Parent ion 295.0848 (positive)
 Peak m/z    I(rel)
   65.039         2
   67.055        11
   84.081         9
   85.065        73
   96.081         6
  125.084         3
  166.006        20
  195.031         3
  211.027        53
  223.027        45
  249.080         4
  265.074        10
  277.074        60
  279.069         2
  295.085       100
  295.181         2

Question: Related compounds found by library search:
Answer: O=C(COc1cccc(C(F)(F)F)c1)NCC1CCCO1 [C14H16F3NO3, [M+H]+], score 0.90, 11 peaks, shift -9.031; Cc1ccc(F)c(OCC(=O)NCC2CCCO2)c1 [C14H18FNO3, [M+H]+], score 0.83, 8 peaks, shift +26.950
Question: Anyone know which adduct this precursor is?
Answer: [M+H]+
Question: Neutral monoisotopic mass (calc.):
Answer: 294.0771
Question: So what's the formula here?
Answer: C14H15ClN2O3
Question: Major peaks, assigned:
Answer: 277.074 C14H14ClN2O2+, 211.027 C9H8ClN2O2+, 85.065 C5H9O+
Question: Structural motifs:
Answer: amide, nitrile, benzene ring, aryl chloride
Question: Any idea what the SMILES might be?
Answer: N#Cc1ccc(OCC(=O)NCC2CCCO2)cc1Cl
Question: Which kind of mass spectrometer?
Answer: Bruker timsTOF Pro 2
Question: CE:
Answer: 20 eV
Question: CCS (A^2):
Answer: 175.2
